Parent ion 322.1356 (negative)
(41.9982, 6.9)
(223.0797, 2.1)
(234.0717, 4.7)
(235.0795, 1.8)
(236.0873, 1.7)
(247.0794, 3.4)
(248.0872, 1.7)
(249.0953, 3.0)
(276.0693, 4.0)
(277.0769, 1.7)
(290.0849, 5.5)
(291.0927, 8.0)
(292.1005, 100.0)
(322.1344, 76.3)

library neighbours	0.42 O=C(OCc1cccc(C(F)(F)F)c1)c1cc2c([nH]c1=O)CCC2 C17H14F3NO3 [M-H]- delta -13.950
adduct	[M-H]-
neutral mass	323.1434
formula	C19H18FN3O
fragments	292.1005 C18H13FN2O-, 291.0927 C18H12FN2O-, 41.9982 CNO-
diagnostic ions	41.9982 = cyanate
class	Indoles
smiles	CNCc1ccc(-c2[nH]c3cc(F)cc4c3c2CCNC4=O)cc1
name	Rucaparib
instrument	Orbitrap ID-X, MSn scans merged into one pseudo-MS2
collision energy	merged NCE 20/40/45/60
